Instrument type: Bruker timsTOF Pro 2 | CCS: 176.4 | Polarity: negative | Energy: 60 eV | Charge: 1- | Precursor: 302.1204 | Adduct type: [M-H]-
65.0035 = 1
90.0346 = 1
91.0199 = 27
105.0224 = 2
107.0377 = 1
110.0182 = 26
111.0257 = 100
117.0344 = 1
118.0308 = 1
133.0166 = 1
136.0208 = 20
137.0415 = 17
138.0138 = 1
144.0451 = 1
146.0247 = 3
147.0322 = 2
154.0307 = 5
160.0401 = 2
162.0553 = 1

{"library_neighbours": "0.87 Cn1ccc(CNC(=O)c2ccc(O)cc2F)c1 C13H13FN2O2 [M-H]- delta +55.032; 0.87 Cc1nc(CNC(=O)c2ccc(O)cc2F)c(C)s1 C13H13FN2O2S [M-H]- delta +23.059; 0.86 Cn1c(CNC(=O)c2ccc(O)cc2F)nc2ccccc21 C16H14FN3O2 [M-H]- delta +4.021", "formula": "C17H18FNO3", "precursor_ion": "C17H17FNO3-", "smiles": "O=C(NC(C)C(O)Cc1ccccc1)c1ccc(O)cc1F"}
